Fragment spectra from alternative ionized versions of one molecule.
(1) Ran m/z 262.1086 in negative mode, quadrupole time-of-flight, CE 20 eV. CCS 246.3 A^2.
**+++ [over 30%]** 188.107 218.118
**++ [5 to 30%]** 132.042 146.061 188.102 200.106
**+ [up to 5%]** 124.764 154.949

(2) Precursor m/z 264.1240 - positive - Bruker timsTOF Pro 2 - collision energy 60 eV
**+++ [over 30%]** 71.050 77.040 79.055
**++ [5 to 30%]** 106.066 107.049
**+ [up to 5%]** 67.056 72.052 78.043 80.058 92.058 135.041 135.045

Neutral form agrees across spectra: 263.1159 from 262.1086 as [M-H]-, 263.1167 from 264.1240 as [M+H]+.
FORMULA	C14H17NO4
FRAGMENTS	from the [M-H]- precursor, 218.118 C13H16NO2-, 200.106 C13H14NO-, 188.107 C12H14NO-, 146.061 C9H8NO-
SMILES	O=C(CC1CCCO1)NC(C(=O)O)c1ccccc1
